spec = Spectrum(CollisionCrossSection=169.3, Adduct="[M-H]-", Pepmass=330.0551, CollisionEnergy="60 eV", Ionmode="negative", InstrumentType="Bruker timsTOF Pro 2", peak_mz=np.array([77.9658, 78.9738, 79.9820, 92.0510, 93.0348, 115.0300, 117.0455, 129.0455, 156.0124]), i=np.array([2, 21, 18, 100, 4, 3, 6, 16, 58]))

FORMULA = C15H13N3O4S
SMILES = O=C(O)c1ccc2[nH]c(CNS(=O)(=O)c3ccccc3)nc2c1
NAME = 2-(benzenesulfonamidomethyl)-1H-1,3-benzodiazole-5-carboxylic acid
